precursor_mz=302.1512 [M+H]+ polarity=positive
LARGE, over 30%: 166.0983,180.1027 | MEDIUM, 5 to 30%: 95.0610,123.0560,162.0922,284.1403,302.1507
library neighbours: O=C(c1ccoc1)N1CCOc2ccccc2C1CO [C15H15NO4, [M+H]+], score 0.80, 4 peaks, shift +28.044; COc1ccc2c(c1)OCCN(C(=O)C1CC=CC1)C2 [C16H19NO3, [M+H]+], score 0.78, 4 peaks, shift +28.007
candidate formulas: C16H19N3O3 (+4.3 ppm), C14H21F2N3S (+5.0 ppm), C13H20F5NO (-8.6 ppm); 29 CHNOPSFCl formulas within 10 ppm
formula: C16H19N3O3
precursor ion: C16H20N3O3+
neutral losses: H2O (water) to 284.1403
smiles: Cn1cc(CC(=O)N2CCOc3ccccc3C2CO)cn1
instrument: Bruker timsTOF Pro 2
collision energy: 20 eV
